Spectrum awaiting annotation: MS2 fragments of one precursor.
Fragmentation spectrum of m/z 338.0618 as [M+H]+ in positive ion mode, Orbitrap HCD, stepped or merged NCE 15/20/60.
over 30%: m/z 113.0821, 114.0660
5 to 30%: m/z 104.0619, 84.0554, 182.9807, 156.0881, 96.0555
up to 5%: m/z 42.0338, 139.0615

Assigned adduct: [M+H]+. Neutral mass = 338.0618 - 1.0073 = 337.0545 Da.
The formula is C13H16BrN5O (+2.1 ppm, RDBE 8).
Main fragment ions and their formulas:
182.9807 C8H8Br+, loss of C5H9N5O
156.0881 C5H10N5O+, loss of C8H7Br
113.0821 C4H9N4+, loss of C9H8BrNO
104.0619 C8H8+, loss of C5H9BrN5O
96.0555 C4H6N3+, loss of C9H11BrN2O
84.0554 C3H6N3+, loss of C10H11BrN2O
42.0338 C2H4N+, loss of C11H13BrN4O
Substructure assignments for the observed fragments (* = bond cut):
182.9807 *C(C)c1ccc(Br)cc1
156.0881 *NC(=O)NCc1n[nH]c(C)n1
113.0821 *NCc1n[nH]c(C)n1
104.0619 *c1ccc(C(*)C)cc1
Best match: Cc1nc(CNC(=O)NC(C)c2ccc(Br)cc2)n[nH]1 [C13H16BrN5O]
